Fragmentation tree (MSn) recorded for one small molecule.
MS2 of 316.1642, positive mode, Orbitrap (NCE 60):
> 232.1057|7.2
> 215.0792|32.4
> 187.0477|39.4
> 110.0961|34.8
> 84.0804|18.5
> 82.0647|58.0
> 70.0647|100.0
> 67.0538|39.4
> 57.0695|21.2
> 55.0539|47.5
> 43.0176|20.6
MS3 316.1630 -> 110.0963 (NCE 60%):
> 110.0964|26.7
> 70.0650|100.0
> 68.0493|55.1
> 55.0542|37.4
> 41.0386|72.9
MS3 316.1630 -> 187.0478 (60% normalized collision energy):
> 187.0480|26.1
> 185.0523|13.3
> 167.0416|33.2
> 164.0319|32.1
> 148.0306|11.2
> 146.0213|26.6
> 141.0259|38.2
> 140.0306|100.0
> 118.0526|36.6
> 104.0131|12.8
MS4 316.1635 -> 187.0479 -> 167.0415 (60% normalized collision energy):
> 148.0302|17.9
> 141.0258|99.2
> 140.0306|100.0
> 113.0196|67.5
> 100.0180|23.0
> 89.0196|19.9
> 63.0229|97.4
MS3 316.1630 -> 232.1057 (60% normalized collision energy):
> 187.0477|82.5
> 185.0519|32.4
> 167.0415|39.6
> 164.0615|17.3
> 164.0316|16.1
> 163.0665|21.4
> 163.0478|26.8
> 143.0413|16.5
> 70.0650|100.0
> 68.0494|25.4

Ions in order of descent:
C15H21F3N3O+ -(C8H9F3N2O)-> C7H12N+
C15H21F3N3O+ -(C7H15NO)-> C8H6F3N2+ -(FH)-> C8H5F2N2+
C15H21F3N3O+ -(C5H8O)-> C10H13F3N3+
Adduct	[M+H]+
Formula	C15H20F3N3O
Smiles	c1cnc(NC2CCN(C3CCOCC3)C2)c(C(F)(F)F)c1
Name	N-[1-(oxan-4-yl)pyrrolidin-3-yl]-3-(trifluoromethyl)pyridin-2-amine
